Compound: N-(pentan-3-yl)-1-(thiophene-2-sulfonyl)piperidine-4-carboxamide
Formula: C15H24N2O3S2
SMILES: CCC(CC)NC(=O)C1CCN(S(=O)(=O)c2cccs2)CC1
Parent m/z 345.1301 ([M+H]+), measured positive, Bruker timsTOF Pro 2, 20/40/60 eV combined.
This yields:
82.065	11
98.990	21
146.958	100
148.953	10
175.984	29
230.031	46
258.026	42
345.131	42
Collision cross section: 177.3
